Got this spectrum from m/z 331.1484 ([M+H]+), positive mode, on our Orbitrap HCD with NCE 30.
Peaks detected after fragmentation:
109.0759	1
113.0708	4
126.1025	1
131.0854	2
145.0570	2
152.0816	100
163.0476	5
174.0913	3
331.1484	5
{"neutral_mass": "330.1416", "formula": "C13H17F3N6O", "name": "3-(3-ethyl-1-methyl-1H-pyrazol-4-yl)-1-{[1-methyl-3-(trifluoromethyl)-1H-pyrazol-5-yl]methyl}urea", "smiles": "CCc1nn(C)cc1NC(=O)NCc1cc(C(F)(F)F)nn1C"}
